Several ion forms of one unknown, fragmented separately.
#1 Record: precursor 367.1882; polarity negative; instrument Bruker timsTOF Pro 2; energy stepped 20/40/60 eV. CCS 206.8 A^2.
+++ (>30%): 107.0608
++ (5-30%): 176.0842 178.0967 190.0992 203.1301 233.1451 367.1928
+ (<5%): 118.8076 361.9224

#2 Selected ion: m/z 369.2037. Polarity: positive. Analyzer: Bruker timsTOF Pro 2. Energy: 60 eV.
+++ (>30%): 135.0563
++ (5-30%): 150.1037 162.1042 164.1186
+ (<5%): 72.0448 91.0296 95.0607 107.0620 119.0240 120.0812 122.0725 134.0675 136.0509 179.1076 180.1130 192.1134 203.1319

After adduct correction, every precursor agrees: 368.1955 from 367.1882 as [M-H]-; 368.1964 from 369.2037 as [M+H]+.
What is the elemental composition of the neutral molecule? C19H24N6O2
Determine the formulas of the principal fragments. from the [M+H]+ precursor, 180.1130 C9H14N3O+; 164.1186 C9H14N3+; 162.1042 C9H12N3+; 150.1037 C8H12N3+; 135.0563 C7H7N2O+
Canonical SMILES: Cc1cc(NC(=O)N2CCOC(c3ccnc(N4CCCC4)n3)C2)ccn1
